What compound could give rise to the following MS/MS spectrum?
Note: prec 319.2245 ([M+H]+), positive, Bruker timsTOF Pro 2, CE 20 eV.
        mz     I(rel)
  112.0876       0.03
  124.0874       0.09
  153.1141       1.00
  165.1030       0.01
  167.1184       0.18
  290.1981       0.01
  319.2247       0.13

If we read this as [M+H]+, the neutral should be 319.2245 - 1.0073 = 318.2172 Da.
Exam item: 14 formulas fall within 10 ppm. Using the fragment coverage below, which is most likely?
C16H26N6O +1.3 ppm, 100%
C13H27FN6O2 -2.3 ppm, 100%
C14H31N4O2P -3.9 ppm, 99%
C13H30N6OS -9.3 ppm, 99%
C16H31FN2OS +9.8 ppm, 99%
Tie-break: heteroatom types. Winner C16H26N6O (+1.3 ppm, RDBE 7); runner-up C13H27FN6O2 needs more element kinds.
Candidate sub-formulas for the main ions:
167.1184 C9H15N2O+, loss of C7H12N4
153.1141 C7H13N4+, loss of C9H14N2O
124.0874 C6H10N3+, loss of C10H17N3O
Substructure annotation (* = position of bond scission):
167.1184 *C1CCCOC1c1cnn(C)c1
153.1141 *CNCc1c(C)nnn1CC
124.0874 *Cc1c(C)nnn1CC
Identified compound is [(1-ethyl-4-methyl-1H-1,2,3-triazol-5-yl)methyl]({[(2R,3S)-2-(1-methyl-1H-pyrazol-4-yl)oxan-3-yl]methyl})amine; C16H26N6O; c1c(C2OCCCC2CNCc2c(C)nnn2CC)cnn1C
